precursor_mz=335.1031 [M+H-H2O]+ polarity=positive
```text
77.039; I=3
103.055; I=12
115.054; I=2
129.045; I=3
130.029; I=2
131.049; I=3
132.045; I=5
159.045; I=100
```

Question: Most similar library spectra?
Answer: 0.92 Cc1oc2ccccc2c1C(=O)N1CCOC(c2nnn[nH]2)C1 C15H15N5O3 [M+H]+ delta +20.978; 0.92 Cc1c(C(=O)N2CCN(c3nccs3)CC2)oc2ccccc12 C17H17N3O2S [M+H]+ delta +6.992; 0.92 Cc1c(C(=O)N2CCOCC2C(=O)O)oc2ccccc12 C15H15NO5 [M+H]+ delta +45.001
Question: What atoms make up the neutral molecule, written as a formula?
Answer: C19H16N2O5
Question: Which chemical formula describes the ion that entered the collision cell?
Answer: C19H15N2O4+
Question: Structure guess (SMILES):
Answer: Cc1c(C(=O)OCC(=O)Nc2ccccc2C(N)=O)oc2ccccc12
Question: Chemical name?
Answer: [(2-carbamoylphenyl)carbamoyl]methyl 3-methyl-1-benzofuran-2-carboxylate
Question: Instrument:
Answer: Bruker timsTOF Pro 2
Question: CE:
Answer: 40 eV
Question: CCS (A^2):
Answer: 181.7
